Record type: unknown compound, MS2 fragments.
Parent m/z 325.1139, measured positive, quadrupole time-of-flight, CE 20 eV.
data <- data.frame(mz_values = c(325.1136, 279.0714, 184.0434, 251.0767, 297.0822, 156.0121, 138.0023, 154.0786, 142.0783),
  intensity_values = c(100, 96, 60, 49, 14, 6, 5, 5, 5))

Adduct [M+H]+ -> M = 325.1139 - 1.0073 = 324.1066 Da
Elemental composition C14H17FN4O2S (+3.1 ppm, RDBE 8), picked from 63 formulas within 10 ppm.
Product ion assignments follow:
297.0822 C12H14FN4O2S+, loss of ethylene (C2H4)
279.0714 C12H12FN4OS+, loss of ethanol (C2H6O)
251.0767 C11H12FN4S+, loss of C3H6O2 (methyl acetate or propionic acid)
184.0434 C8H10NO2S+, loss of C6H8FN3
156.0121 C6H6NO2S+, loss of C8H12FN3
154.0786 C7H9FN3+, loss of C7H9NO2S
142.0783 C6H9FN3+, loss of C8H9NO2S
Which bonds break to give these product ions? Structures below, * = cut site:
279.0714 *C(=O)c1nc(CNc2ncnc(CC)c2F)sc1C
251.0767 *c1nc(CNc2ncnc(CC)c2F)sc1C
184.0434 *Cc1nc(C(=O)OCC)c(C)s1
154.0786 *CNc1ncnc(CC)c1F
Best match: CCOC(=O)c1nc(CNc2ncnc(CC)c2F)sc1C [C14H17FN4O2S]
